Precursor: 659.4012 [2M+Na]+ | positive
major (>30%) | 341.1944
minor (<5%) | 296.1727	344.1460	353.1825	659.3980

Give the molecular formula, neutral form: C17H26N4O2. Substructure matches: amide, pyrazole. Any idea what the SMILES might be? n1[nH]c(C(=O)NC2(C(N)=O)CCCCC2)cc1C1CCCCC1. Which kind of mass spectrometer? Bruker timsTOF Pro 2. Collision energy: stepped 20/40/60 eV. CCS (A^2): 263.1.
